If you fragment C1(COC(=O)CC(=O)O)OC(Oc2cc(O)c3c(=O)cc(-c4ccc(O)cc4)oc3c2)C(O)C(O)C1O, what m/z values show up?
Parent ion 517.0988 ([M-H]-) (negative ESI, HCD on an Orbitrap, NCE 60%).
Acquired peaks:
masses = [269.0455,268.0377,117.0341]
heights = [100,13,2]
ion = ["C15H9O5-","C15H8O5-","C8H5O-"]
